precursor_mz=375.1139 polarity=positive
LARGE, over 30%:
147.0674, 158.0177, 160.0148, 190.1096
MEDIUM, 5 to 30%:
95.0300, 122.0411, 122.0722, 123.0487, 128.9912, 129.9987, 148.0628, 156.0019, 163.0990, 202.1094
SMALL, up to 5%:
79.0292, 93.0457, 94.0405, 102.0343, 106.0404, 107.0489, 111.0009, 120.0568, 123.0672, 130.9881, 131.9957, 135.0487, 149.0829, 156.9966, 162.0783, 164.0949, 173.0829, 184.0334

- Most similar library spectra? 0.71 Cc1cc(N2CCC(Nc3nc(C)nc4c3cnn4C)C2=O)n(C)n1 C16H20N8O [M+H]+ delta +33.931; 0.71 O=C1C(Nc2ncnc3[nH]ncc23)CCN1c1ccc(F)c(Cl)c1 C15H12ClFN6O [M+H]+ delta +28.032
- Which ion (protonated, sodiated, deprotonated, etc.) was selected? [M+H]+
- Which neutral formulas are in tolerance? C15H25Cl2FO5 (+0.8 ppm), C17H16ClFN6O (+2.2 ppm), C10H19FN4O10 (-5.1 ppm), C17H21F2O5P (-7.6 ppm); 139 CHNOPSFCl formulas within 10 ppm
- Molecular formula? C17H16ClFN6O
- Structural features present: lactam; benzene ring; pyrazole; pyrimidine; aryl fluoride; aryl chloride
- Give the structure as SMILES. Cc1nc(NC2CCN(c3ccc(F)c(Cl)c3)C2=O)c2cnn(C)c2n1
- Which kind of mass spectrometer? Bruker timsTOF Pro 2
- CE: 60 eV
- Collision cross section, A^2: 191.1
